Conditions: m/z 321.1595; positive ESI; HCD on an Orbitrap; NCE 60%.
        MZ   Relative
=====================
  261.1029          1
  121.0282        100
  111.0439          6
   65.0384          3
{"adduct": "[M+H]+", "formula": "C20H20N2O2", "smiles": "Cc1ccc2cccc(NC(=O)c3ccc(OC(C)C)cc3)c2n1"}
